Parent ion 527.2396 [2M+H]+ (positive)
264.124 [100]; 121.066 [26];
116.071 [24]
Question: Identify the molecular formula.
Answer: C14H17NO4
Question: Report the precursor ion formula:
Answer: C28H35N2O8+
Question: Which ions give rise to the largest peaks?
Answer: 264.124 C14H18NO4+, 121.066 C8H9O+, 116.071 C5H10NO2+
Question: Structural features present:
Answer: carboxylic acid, amide, methoxy, benzene ring, pyrrolidine
Question: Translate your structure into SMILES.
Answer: COc1ccccc1CC(=O)N1CCCC1C(=O)O
Question: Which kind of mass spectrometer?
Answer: Bruker timsTOF Pro 2
Question: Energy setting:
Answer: 20/40/60 eV combined
Question: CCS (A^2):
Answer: 217.3
